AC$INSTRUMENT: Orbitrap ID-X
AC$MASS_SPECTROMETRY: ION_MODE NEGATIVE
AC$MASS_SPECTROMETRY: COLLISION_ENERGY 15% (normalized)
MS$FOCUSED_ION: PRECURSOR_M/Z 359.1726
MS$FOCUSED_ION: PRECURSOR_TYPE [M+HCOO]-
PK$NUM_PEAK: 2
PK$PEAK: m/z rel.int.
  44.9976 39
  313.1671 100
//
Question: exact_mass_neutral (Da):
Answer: 314.1743
Question: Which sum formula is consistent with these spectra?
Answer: C17H22N4O2
Question: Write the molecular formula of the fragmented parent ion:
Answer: C18H23N4O4-
Question: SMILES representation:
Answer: CCOc1ncccc1CNC(=O)C1CCc2nc(C)[nH]c2C1
